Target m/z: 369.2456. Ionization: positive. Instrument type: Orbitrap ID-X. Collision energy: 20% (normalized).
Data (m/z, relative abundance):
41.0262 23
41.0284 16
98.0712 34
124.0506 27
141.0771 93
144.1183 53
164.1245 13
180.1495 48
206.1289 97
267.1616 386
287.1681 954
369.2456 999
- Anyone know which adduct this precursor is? [M+H]+
- So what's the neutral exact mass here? 368.2388
- Looking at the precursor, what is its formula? C19H31F2N4O+
- Assigned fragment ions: 287.1681 C13H21F2N4O+, 267.1616 C13H20FN4O+, 206.1289 C11H16N3O+
- Composition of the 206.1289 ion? C11H16N3O+
- Neutral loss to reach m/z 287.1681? C6H10
- So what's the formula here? C19H30F2N4O
- How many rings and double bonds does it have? 6
- What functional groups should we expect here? urea, pyrazole
- Suggested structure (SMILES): Cc1cn(C2CCCCC2)nc1NC(=O)NC(C)C1CCC(F)(F)CC1
